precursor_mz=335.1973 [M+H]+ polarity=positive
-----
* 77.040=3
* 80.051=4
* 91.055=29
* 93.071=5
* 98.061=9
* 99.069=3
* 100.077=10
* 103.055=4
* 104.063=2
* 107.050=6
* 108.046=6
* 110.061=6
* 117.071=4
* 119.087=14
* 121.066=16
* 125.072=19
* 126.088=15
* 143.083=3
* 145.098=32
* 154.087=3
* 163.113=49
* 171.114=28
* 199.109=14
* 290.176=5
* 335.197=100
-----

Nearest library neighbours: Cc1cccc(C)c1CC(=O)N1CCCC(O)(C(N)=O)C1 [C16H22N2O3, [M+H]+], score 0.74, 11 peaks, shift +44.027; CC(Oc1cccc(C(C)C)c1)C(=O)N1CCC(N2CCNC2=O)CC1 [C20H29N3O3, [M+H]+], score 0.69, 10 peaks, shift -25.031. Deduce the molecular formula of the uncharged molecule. C18H26N2O4. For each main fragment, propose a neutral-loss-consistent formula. 199.109 C9H15N2O3+; 171.114 C8H15N2O2+; 163.113 C11H15O+; 145.098 C6H13N2O2+; 125.072 C6H9N2O+; 121.066 C8H9O+; 119.087 C9H11+; 91.055 C7H7+. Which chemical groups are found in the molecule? amide, alcohol, benzene ring, piperidine. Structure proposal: CC(Oc1cccc(C(C)C)c1)C(=O)N1CCC(O)(C(N)=O)CC1. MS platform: Bruker timsTOF Pro 2. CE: 20/40/60 eV combined. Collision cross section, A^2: 185.1.
